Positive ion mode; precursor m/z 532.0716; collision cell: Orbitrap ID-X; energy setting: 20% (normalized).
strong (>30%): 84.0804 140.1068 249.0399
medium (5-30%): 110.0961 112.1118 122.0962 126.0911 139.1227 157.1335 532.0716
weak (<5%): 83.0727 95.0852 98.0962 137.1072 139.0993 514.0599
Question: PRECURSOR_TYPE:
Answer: [M+H]+
Question: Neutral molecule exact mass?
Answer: 531.0631
Question: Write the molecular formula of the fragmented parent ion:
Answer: C21H22F3IN3O2+
Question: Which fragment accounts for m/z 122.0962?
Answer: C8H12N+
Question: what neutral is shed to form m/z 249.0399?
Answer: C8H16IN2O
Question: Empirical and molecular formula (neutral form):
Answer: C21H21F3IN3O2
Question: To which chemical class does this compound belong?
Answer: Benzene and substituted derivatives / Benzoic acids and derivatives
Question: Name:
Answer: Cobimetinib
Question: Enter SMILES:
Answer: N(c1ccc(I)cc1F)c1c(C(=O)N2CC(O)(C3CCCCN3)C2)ccc(F)c1F
